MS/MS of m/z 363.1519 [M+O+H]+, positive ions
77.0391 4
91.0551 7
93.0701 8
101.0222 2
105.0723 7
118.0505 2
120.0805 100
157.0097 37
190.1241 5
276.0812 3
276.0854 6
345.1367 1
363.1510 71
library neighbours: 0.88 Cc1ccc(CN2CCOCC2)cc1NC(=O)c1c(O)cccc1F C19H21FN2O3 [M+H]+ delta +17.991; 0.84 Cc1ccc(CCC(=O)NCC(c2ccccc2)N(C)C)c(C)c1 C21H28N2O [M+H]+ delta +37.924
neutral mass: 346.1493
candidate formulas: C19H20F2N2O2 (+1.2 ppm), C11H19FN8O4 (-4.7 ppm), C18H22N2O5 (-9.1 ppm); 67 CHNOPSFCl formulas within 10 ppm
formula: C19H20F2N2O2
smiles: O=C(NCc1ccccc1CN1CCCC1)c1c(O)cc(F)cc1F
instrument: Bruker timsTOF Pro 2
collision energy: stepped 20/40/60 eV
ccs: 180.6
